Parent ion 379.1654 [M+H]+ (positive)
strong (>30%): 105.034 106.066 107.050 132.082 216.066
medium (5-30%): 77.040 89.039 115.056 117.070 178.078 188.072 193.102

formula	C22H22N2O4
fragments	216.066 C12H10NO3+, 132.082 C9H10N+, 117.070 C9H9+, 115.056 C9H7+, 107.050 C7H7O+, 106.066 C7H8N+, 105.034 C7H5O+, 89.039 C7H5+
rdbe	13
smiles	O=C(c1ccc(CN2C(=O)CCC2=O)cc1)N1CCOC(c2ccccc2)C1
instrument	Bruker timsTOF Pro 2
collision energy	60 eV
ccs	201.4
